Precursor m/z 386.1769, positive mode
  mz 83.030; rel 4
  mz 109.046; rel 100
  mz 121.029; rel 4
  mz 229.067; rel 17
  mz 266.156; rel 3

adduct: [M+H]+
neutral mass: 385.1689
candidate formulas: C22H24FNO4 (+1.8 ppm), C12H25F2N7O3S (-3.0 ppm), C14H25F2N3O7 (+9.3 ppm); 78 CHNOPSFCl formulas within 10 ppm
formula: C22H24FNO4
precursor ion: C22H25FNO4+
fragments: 229.067 C14H10FO2+, 109.046 C7H6F+
smiles: CC(OC(=O)c1ccccc1OCc1ccc(F)cc1)C(=O)NC1CCCC1
instrument: Bruker timsTOF Pro 2
collision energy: stepped 20/40/60 eV
ccs: 193.5
